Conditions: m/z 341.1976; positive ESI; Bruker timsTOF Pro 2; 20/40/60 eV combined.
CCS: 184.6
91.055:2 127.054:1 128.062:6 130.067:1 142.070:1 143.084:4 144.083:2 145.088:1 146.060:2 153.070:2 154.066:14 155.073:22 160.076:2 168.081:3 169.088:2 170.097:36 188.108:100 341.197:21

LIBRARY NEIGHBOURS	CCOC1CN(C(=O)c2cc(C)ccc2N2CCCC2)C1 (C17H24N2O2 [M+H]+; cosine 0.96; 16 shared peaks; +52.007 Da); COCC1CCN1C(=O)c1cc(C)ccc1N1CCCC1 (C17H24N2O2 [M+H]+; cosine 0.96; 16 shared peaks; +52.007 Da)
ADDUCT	[M+H]+
CANDIDATE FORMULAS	C16H33FO2S2 (-0.8 ppm), C19H24N4O2 (+1.2 ppm), C15H29FO7 (+1.7 ppm), C16H30F2O3S (+5.7 ppm); 38 CHNOPSFCl formulas within 10 ppm
FORMULA	C19H24N4O2
SMILES	Cc1ccc(N2CCCC2)c(C(=O)NC2CC(O)C2n2cccn2)c1
